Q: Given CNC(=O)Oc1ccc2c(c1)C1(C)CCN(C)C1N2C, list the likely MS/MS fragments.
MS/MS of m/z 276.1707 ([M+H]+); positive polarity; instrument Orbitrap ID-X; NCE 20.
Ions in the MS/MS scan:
+++ (> 30 %)	162.0915 [C10H12NO+]; 219.1131 [C12H15N2O2+]
++ (5–30 %)	176.1074 [C11H14NO+]; 233.1290 [C13H17N2O2+]
+ (≤ 5 %)	188.1074 [C12H14NO+]; 245.1289 [C14H17N2O2+]
